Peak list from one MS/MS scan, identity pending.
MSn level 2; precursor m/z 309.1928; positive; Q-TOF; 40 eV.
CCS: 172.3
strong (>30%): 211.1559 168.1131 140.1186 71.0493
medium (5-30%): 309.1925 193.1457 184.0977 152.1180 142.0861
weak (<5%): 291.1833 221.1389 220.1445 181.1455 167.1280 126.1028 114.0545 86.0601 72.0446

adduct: [M+H]+
formula: C15H24N4O3
smiles: CC(C)(C)c1n[nH]c(C2CN(C(=O)C3CCCO3)CCO2)n1
name: 2-(3-tert-butyl-1H-1,2,4-triazol-5-yl)-4-(oxolane-2-carbonyl)morpholine
